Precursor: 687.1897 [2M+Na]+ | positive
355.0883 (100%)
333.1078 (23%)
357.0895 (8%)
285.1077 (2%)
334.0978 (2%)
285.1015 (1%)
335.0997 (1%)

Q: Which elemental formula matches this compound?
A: C17H17FN2O2S
Q: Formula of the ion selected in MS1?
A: C34H34F2N4NaO4S2+
Q: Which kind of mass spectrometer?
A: Bruker timsTOF Pro 2
Q: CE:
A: 20 eV
Q: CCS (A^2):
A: 252.1
